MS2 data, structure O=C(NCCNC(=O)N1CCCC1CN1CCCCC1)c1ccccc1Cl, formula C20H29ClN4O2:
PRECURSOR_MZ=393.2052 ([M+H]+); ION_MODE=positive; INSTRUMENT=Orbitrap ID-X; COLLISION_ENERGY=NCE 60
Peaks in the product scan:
strong (>30%): 84.0806
medium (5-30%): 56.0494 86.0962 127.0865 138.9945 182.0369
weak (<5%): 98.0963 112.0756 118.0650 169.1701
